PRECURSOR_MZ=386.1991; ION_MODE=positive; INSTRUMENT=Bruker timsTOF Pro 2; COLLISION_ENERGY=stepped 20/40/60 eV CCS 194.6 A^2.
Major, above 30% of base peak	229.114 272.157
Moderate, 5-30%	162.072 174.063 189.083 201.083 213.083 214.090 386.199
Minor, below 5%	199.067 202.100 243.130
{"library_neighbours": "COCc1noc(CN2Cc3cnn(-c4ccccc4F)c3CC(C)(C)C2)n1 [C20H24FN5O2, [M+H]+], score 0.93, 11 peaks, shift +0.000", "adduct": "[M+H]+", "neutral_mass": "385.1914", "candidate_formulas": "C20H24FN5O2 (+1.1 ppm), C16H30ClF2N3O3 (-6.6 ppm), C18H32N3O2PS (-9.0 ppm); 58 CHNOPSFCl formulas within 10 ppm", "formula": "C20H24FN5O2", "fragments": "272.157 C16H19FN3+, 229.114 C14H14FN2+, 214.090 C13H11FN2+, 201.083 C12H10FN2+, 189.083 C11H10FN2+", "groups": "methoxy, tertiary amine, benzene ring, pyrazole, aryl fluoride", "smiles": "COCc1noc(CN2Cc3cnn(-c4ccc(F)cc4)c3CC(C)(C)C2)n1"}
